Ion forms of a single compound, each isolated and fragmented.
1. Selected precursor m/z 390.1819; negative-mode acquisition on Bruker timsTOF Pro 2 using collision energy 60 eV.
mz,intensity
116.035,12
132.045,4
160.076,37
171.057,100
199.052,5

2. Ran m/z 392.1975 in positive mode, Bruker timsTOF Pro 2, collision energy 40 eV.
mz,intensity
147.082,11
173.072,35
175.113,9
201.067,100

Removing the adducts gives 391.1892 from 390.1819 as [M-H]-, 391.1902 from 392.1975 as [M+H]+.
Determine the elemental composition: C23H25N3O3
Q: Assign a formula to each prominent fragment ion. from the [M+H]+ precursor, 201.067 C11H9N2O2+; 175.113 C12H15O+; 173.072 C10H9N2O+; 147.082 C10H11O+
Structure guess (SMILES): CCOc1ccc(C2CCCN2C(=O)CCc2nc3ccccc3c(=O)[nH]2)cc1
